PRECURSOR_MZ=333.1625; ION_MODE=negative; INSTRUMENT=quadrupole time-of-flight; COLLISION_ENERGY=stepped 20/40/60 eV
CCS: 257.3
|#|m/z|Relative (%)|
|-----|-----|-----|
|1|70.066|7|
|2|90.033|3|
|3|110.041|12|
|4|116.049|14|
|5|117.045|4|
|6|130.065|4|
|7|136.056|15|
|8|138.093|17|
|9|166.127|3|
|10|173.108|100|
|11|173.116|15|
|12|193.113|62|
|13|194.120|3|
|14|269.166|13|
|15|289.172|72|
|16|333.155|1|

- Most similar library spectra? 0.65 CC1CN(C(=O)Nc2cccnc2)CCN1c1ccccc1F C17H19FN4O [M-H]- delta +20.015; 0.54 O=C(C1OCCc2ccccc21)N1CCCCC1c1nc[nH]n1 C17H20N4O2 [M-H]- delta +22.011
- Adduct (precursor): [M-H]-
- Uncharged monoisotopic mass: 334.1693
- Suggest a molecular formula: C18H23FN2O3
- Give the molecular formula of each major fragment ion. 289.172 C17H22FN2O-, 269.166 C17H21N2O-, 193.113 C11H14FN2-, 173.108 C11H13N2-, 138.093 C8H12NO-, 136.056 C8H7FN-, 116.049 C8H6N-, 110.041 C6H5FN-
- Canonical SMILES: O=C(O)C1(C(=O)N2CCCN(c3ccccc3F)CC2)CCCC1
